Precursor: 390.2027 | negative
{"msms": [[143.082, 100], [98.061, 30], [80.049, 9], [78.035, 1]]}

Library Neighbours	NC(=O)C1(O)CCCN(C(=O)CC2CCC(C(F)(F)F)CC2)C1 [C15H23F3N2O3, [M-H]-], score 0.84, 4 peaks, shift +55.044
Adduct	[M+HCOO]-
Candidate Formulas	C14H28ClN7O (+0.3 ppm), C19H27N3O3 (-2.2 ppm), C10H29FN7O3P (-2.5 ppm), C16H28FN3O4 (-5.5 ppm), C9H28FN9O2S (-7.5 ppm); 27 CHNOPSFCl formulas within 10 ppm
Formula	C19H27N3O3
Precursor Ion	C20H28N3O5-
Fragments	143.082 C6H11N2O2-, 98.061 C5H8NO-, 80.049 C5H6N-
Smiles	NC(=O)C1(O)CCCN(CCC(=O)NC2CCCc3ccccc32)C1
Instrument	Bruker timsTOF Pro 2
Collision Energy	60 eV
Ccs	200.7
